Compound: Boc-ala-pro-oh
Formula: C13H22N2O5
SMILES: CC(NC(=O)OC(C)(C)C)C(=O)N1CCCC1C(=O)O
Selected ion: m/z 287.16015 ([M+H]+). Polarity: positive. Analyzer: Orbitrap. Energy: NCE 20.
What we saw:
mass: 116.07044 | rel_int: 0.27 | ann: C5H10NO2+; mass: 187.10763 | rel_int: 1.00 | ann: C8H15N2O3+; mass: 231.09763 | rel_int: 0.06 | ann: C9H15N2O5+
